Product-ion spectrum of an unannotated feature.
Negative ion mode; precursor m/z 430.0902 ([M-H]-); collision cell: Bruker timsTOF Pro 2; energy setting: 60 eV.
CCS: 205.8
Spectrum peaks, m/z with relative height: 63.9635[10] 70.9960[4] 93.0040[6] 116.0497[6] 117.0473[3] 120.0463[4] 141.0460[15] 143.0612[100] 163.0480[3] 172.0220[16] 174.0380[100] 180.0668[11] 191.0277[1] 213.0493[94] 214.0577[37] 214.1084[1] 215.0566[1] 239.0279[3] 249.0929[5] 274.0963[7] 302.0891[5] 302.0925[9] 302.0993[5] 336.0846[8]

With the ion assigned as [M-H]-, the free molecule has mass 430.0902 + 1.0073 = 431.0975.
249 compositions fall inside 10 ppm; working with C20H21N3O4S2 (+0.3 ppm; RDBE 12).
Fragment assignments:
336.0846 C15H18N3O2S2-, loss of C5H2O2
213.0493 C12H9N2S-, loss of C8H11NO4S
120.0463 C7H6NO-, loss of C13H14N2O3S2
116.0497 C8H6N-, loss of C12H14N2O4S2
63.9635 O2S-, loss of C20H20N3O2S
Structural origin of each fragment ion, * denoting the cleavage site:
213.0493 *Cc1nc(-c2ccc3c(c2)CCN3*)cs1
116.0497 *c1ccc2c(c1)CCN2*
Output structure CCS(=O)(=O)N1CCc2cc(-c3csc(CC(=O)NCc4ccco4)n3)ccc21, formula C20H21N3O4S2.
